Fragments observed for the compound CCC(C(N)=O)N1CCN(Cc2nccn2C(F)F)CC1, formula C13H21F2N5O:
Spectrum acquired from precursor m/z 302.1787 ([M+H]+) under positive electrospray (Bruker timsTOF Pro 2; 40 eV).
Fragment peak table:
98.0842:999[C5H10N2+] 139.1237:452[C8H15N2+] 184.1453:216[C9H18N3O+] 97.0766:68[C5H9N2+] 127.1234:66[C7H15N2+] 83.0611:45[C4H7N2+] 124.1002:32
CCS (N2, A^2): 164.8
